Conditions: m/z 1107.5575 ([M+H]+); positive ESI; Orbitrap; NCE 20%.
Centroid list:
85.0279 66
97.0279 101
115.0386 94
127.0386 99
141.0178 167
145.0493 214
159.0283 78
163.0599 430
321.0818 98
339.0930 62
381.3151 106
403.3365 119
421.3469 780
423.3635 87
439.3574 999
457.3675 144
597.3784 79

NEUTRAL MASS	1106.5509
PRECURSOR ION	C53H87O24+
FRAGMENTS	163.0599 C6H11O5+, 145.0493 C6H9O4+, 141.0178 C6H5O4+
FORMULA	C53H86O24
RDBE	11
CLASS	Prenol lipids / Terpene glycosides
GROUPS	carboxylic acid; alcohol; glycoside
SMILES	O=C(O)C1OC(OC2CCC3(C)C(CCC4(C)C3CC=C3C5CC(C)(C)C(O)C(OC6OCC(O)C(OC7OC(CO)C(O)C(O)C7O)C6O)C5(C)CCC34C)C2(C)CO)C(OC2OC(CO)C(O)C(O)C2O)C(O)C1O
